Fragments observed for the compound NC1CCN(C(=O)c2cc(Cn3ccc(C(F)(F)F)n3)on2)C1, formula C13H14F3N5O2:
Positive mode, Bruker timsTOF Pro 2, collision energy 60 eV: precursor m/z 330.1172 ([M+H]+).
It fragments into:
strong (>30%): 149.033 [C5H4F3N2+] 80.014 180.037 [C8H4F2N3+] 78.011
medium (5-30%): 101.020 129.027 99.036 [C4H4FN2+] 77.003 186.041 70.066 [C4H8N+] 200.044 [C8H5F3N3+] 85.040 [C3H5N2O+]
CCS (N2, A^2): 171.9
